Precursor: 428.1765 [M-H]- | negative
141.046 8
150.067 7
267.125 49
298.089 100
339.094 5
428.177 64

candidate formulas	C12H29FN9O3PS (+0.5 ppm), C21H27N5O3S (+0.7 ppm), C17H30ClF2N3O5 (-1.0 ppm), C12H27F4N5O7 (-2.1 ppm); 64 CHNOPSFCl formulas within 5 ppm
formula	C21H27N5O3S
smiles	COCCCNC(=O)CSc1nnc(-c2c[nH]c3ccccc23)n1CC1CCCO1
instrument	Orbitrap ID-X
collision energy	NCE 20
